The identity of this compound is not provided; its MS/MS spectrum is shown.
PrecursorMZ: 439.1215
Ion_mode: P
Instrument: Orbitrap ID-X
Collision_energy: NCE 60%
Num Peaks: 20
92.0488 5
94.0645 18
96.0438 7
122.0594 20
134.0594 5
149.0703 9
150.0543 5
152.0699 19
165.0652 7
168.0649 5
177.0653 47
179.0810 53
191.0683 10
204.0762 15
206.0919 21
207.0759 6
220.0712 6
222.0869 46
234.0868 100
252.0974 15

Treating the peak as [M+H]+ leaves a neutral of 439.1215 - 1.0073 = 438.1142 Da.
Mass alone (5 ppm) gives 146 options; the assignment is C19H17F3N4O5, error -2.0 ppm, RDBE 12.
Annotated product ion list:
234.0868 C11H12N3O3+, loss of C8H6F3NO2
222.0869 C10H12N3O3+, loss of C9H6F3NO2
206.0919 C10H12N3O2+, loss of C9H6F3NO3
152.0699 C8H10NO2+, loss of C11H8F3N3O3
122.0594 C7H8NO+, loss of C12H10F3N3O4
Parts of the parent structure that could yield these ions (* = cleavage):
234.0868 *Cn1c(=O)c2c(OC)c(C)cnc2n(C)c1=O
222.0869 *n1c(=O)c2c(OC)c(C)cnc2n(C)c1=O
206.0919 *Cn1c(=O)c2c(*)c(C)cnc2n(C)c1=O
152.0699 *CC(=O)Nc1ccc(O*)cc1
Solution: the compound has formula C19H17F3N4O5 and SMILES COc1c(C)cnc2c1c(=O)n(CC(=O)Nc1ccc(OC(F)(F)F)cc1)c(=O)n2C.
